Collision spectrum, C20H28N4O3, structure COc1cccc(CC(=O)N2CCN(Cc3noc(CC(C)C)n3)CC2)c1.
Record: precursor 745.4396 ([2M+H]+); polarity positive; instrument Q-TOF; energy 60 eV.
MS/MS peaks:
99.092 = 23
121.065 = 2
192.103 = 7
225.169 = 5
247.145 = 100
Ion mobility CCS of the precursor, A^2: 277.7
